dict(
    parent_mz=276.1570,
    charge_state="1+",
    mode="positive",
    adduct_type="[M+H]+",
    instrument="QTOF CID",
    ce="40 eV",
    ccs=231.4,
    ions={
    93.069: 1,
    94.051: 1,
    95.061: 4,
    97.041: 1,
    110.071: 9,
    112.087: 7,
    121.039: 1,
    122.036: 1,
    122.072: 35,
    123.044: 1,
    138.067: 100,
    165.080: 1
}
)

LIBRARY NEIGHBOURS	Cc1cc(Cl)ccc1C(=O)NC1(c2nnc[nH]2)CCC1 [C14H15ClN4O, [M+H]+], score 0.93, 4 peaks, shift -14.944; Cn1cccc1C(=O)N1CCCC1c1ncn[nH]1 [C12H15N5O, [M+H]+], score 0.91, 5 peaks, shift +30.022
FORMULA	C12H17N7O
GROUPS	urea; pyrazole
SMILES	Cc1cc(NC(=O)NC2CCCn3ncnc32)n(C)n1
NAME	3-(1,3-dimethyl-1H-pyrazol-5-yl)-1-{5H,6H,7H,8H-[1,2,4]triazolo[1,5-a]pyridin-8-yl}urea
